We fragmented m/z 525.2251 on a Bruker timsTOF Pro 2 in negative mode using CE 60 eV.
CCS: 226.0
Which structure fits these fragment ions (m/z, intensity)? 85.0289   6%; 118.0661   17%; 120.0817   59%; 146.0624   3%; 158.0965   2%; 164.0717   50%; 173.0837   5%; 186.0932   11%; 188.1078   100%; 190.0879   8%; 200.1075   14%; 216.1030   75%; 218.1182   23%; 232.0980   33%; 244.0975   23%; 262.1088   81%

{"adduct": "[2M-H]-", "neutral_mass": "263.1158", "formula": "C14H17NO4", "fragments": "262.1088 C14H16NO4-; 216.1030 C13H14NO2-; 188.1078 C12H14NO-", "groups": "carboxylic acid, amide, benzene ring", "smiles": "O=C(O)CCc1cccc(NC(=O)C2CCOC2)c1"}
